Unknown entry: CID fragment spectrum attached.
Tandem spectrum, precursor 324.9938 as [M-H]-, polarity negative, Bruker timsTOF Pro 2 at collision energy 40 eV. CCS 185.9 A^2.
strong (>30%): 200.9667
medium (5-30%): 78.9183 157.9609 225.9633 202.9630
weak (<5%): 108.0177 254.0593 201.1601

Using [M-H]-, the arithmetic 324.9938 + 1.0073 gives 326.0011 Da for M.
The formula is C11H11BrN4O3 (-1.2 ppm, RDBE 8).
Main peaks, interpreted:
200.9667 C6H6BrN2O-, loss of C5H4N2O2
157.9609 C5H5BrN-, loss of C6H5N3O3
78.9183 Br-, loss of C11H10N4O3; bromide
Rough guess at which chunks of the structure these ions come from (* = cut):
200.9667 *NC(=O)c1cc(Br)cn1C
157.9609 *c1cc(Br)cn1C
Annotated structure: 2-[3-(4-bromo-1-methyl-1H-pyrrole-2-amido)-1H-pyrazol-1-yl]acetic acid (C11H11BrN4O3), Cn1cc(Br)cc1C(=O)Nc1ccn(CC(=O)O)n1
